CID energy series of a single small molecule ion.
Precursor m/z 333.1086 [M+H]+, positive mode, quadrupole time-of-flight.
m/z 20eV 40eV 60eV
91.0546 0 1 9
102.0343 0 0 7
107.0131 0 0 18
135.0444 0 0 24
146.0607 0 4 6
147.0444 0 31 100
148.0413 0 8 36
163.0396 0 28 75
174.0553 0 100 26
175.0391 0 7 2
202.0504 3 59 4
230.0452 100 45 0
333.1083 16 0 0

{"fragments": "230.0452 C12H8NO4+; 202.0504 C11H8NO3+; 174.0553 C10H8NO2+; 148.0413 C8H6NO2+; 135.0444 C8H7O2+; 107.0131 C6H3O2+", "formula": "C16H16N2O6", "smiles": "CN(CCC(=O)O)C(=O)c1ncoc1-c1ccc2c(c1)OCCO2"}
